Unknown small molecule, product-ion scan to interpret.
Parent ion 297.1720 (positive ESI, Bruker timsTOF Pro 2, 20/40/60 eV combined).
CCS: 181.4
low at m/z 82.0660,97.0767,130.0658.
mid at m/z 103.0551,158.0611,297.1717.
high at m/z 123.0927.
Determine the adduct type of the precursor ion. [M+H]+. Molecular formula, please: C17H20N4O. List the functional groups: amide; benzene ring; indole; pyrazole. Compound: N-[1-(1,5-dimethyl-1H-pyrazol-4-yl)ethyl]-6-methyl-1H-indole-2-carboxamide. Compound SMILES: Cc1ccc2cc(C(=O)NC(C)c3cnn(C)c3C)[nH]c2c1.
